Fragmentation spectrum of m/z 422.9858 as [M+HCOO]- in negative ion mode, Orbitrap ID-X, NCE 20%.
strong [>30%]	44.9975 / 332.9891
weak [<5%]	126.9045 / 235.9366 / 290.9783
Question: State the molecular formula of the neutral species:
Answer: C12H12FIN2O3
Question: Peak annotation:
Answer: 332.9891 C11H11FIN2O-; 44.9975 CHO2-
Question: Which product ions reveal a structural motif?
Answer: 126.9045 = iodide
Question: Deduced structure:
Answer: CC(=O)NCC1CN(c2ccc(I)c(F)c2)C(=O)O1
